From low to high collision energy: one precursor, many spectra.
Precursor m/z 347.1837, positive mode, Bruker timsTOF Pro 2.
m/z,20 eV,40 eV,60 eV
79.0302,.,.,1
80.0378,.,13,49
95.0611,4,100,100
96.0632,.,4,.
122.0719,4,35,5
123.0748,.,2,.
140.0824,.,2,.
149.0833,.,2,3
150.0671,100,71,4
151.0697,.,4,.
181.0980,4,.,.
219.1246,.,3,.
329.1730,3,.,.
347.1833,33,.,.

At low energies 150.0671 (C7H8N3O+) dominates the spectrum; 95.0611 (C5H7N2+) does so at high energies.
Q: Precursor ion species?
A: [M+H]+
Q: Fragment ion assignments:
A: 150.0671 C7H8N3O+; 122.0719 C6H8N3+; 95.0611 C5H7N2+; 80.0378 C4H4N2+
Q: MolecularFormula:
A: C16H22N6O3
Q: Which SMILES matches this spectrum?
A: CCn1cc(OC2COCC2NC(=O)c2cnc(N(C)C)cn2)cn1
